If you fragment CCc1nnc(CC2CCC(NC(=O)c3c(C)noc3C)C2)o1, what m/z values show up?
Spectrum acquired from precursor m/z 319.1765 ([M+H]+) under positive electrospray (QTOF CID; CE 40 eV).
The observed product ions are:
s, > 30 %: 124.0400 [C6H6NO2+], 82.0298 [C4H4NO+], 179.1186 [C10H15N2O+] | m, 5–30 %: 113.0718 [C5H9N2O+] | w, ≤ 5 %: 126.0917 [C7H12NO+]
CCS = 178.0
